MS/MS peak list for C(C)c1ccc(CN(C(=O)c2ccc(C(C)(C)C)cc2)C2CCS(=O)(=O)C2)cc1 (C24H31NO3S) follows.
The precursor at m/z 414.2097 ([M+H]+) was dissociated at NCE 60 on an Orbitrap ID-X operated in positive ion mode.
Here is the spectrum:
mz,intensity
91.0539,31
104.0618,2
117.0697,10
119.0853,100
146.0726,2
161.0961,17
